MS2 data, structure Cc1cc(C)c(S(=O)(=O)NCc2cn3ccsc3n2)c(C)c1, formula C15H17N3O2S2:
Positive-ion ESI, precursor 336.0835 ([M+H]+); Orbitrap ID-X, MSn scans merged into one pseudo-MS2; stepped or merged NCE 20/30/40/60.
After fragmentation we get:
DOMINANT [over 30%] | 111.0011, 137.0166 [C6H5N2S+]
INTERMEDIATE [5 to 30%] | 58.9949, 336.0837 [C15H18N3O2S2+]
MINOR [up to 5%] | 56.9793, 57.9871, 110.0059
